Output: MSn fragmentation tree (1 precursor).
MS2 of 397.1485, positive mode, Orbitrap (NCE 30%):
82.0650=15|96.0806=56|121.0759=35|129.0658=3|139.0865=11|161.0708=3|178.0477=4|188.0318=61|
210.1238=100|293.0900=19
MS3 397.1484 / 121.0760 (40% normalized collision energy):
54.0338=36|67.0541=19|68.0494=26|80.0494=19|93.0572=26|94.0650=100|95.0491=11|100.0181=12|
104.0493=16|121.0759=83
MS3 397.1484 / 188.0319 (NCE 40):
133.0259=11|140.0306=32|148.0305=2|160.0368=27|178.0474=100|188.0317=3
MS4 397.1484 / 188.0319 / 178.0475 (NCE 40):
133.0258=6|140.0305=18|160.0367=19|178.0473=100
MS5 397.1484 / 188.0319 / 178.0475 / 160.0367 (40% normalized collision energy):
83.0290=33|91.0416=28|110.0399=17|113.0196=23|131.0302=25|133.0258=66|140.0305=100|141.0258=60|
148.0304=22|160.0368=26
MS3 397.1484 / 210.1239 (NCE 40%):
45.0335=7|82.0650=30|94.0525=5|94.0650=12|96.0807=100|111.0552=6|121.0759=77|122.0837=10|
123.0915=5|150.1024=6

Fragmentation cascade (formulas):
C18H20F3N4O3+, minus C11H11F3N2O3 gives C7H9N2+
C18H20F3N4O3+, minus C10H15N3O2 gives C8H5F3NO+
C18H20F3N4O3+, minus C8H4F3NO gives C10H16N3O2+
1. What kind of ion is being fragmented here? [M+H]+
2. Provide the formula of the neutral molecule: C18H19F3N4O3
3. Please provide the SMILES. COCc1nnc(C23CCC2CCN3C(=O)Cc2cc(C(F)(F)F)ccn2)o1
